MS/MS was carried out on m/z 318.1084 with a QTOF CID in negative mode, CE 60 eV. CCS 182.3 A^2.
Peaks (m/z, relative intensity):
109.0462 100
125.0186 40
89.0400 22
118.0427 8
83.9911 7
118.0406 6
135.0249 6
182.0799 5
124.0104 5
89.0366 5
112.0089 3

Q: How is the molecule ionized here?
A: [M-H]-
Q: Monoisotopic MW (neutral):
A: 319.1155
Q: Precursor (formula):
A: C16H17FN3OS-
Q: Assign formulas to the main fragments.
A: 109.0462 C7H6F-; 89.0400 C7H5-; 83.9911 C3H2NS-
Q: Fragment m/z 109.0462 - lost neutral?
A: C9H11N3OS
Q: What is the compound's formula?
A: C16H18FN3OS
Q: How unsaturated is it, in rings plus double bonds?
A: 9
Q: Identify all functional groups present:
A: amide; tertiary amine; benzene ring; thiazole; aryl fluoride
Q: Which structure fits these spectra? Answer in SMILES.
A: s1c(NC(=O)Cc2cccc(F)c2)nc2c1CN(CC)CC2
